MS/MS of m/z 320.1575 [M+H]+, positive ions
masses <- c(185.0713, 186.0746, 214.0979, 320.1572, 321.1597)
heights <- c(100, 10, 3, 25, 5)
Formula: C17H19F2N3O
Smiles: Cc1c(-c2ccccc2)n[nH]c1C(=O)N1CCC(F)(F)C(C)C1
Instrument: Bruker timsTOF Pro 2
Collision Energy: 20 eV
Ccs: 175.6
